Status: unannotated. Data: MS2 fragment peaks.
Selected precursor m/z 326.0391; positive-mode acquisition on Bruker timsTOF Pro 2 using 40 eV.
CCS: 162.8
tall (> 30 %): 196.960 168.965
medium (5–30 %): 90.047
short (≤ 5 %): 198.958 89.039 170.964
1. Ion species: [M+H]+
2. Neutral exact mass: 325.0314
3. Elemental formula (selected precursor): C14H17BrNO3+
4. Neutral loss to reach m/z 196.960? C6H11NO2
5. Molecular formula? C14H16BrNO3
6. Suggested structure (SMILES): Cc1ccc(C(=O)N(CC(=O)O)CC2CC2)c(Br)c1
